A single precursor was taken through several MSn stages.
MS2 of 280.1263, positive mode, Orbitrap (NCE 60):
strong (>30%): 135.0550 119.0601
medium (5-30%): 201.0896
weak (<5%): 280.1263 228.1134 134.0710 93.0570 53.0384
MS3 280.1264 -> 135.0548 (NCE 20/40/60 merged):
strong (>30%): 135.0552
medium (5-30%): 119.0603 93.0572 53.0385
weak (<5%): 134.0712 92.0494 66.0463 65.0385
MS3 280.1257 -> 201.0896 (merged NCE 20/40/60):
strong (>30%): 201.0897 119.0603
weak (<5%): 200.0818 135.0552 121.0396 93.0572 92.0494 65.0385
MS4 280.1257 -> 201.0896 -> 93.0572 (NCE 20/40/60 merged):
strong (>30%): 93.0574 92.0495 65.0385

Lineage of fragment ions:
C14H16F2N3O+ -(C7H9F2N)-> C7H7N2O+
C14H16F2N3O+ -(C3H5F2)-> C11H11N3O+ -(C5H4N2O)-> C6H7N+
Adduct: [M+H]+
Formula: C14H15F2N3O
Smiles: o1nc(-c2cncc(C)c2)nc1C1(C(F)F)CCCC1
